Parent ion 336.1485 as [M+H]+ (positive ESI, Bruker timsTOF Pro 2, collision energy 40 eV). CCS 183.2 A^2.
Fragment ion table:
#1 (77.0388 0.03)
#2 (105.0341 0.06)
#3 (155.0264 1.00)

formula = C17H22ClN3O2
precursor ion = C17H23ClN3O2+
smiles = COc1ccc(CN2CCCC(c3nnc(C)o3)C2C)cc1Cl
